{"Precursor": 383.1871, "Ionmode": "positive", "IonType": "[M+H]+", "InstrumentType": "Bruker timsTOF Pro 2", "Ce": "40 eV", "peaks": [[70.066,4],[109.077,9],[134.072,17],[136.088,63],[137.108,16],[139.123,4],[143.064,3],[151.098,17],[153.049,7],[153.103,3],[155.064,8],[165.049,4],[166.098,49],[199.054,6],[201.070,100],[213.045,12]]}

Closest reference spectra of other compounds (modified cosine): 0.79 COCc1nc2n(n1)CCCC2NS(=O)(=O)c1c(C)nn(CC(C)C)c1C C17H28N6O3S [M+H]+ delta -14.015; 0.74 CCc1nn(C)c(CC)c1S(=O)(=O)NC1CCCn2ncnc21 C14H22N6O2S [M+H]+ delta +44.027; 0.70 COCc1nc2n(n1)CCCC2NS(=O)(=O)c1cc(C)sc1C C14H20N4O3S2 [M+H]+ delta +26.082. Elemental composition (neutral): C16H26N6O3S. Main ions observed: 166.098 C8H12N3O+; 155.064 C7H11N2S+; 153.049 C7H9N2S+; 151.098 C7H11N4+; 137.108 C8H13N2+; 136.088 C7H10N3+; 134.072 C7H8N3+; 109.077 C6H9N2+. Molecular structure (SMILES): CCc1nn(C)c(CC)c1S(=O)(=O)NC1CCCn2nc(COC)nc21.
